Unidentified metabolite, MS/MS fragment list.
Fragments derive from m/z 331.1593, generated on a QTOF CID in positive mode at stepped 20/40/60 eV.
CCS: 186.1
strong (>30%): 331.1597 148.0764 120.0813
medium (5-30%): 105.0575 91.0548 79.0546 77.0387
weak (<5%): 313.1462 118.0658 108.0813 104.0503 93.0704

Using [M+H]+, the arithmetic 331.1593 - 1.0073 gives 330.1520 Da for M.
Of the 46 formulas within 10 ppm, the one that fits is C17H22N4OS (+1.8 ppm, RDBE 9).
Identify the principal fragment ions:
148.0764 C9H10NO+, loss of C8H13N3S
120.0813 C8H10N+, loss of C9H13N3OS
105.0575 C7H7N+, loss of C10H16N3OS
104.0503 C7H6N+, loss of C10H17N3OS
91.0548 C7H7+, loss of C10H16N4OS
79.0546 C6H7+, loss of C11H16N4OS
77.0387 C6H5+, loss of C11H18N4OS; phenyl
Matched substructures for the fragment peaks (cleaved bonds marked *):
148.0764 *C(=O)c1cccc(N(C)C)c1
120.0813 *c1cccc(N(C)C)c1
79.0546 *c1cccc(*)c1
77.0387 *c1cccc(*)c1
Correct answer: CN(C)c1cccc(C(=O)Nc2ncc(C3CCNCC3)s2)c1 with formula C17H22N4OS
